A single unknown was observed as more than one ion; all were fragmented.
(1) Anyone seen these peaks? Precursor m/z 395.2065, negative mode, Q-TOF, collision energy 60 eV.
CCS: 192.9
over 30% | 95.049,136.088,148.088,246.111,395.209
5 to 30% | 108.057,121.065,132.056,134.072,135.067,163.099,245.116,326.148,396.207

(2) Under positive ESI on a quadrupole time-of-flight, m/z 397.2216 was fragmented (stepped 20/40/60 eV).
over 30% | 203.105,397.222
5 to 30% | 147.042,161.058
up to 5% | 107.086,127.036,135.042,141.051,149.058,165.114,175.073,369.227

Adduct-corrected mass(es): 396.2138 from 395.2065 as [M-H]-, 396.2143 from 397.2216 as [M+H]+.
Formula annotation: C20H27F3N4O
Annotate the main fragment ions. from the [M+H]+ precursor, 203.105 C11H14F3+; 175.073 C9H10F3+; 165.114 C8H13N4+; 161.058 C8H8F3+; 147.042 C7H6F3+
Annotation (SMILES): C12(C(F)(F)F)CC3CC(CC(C(=O)N4CCCC(c5n[nH]c(C)n5)C4)(C3)C1)C2
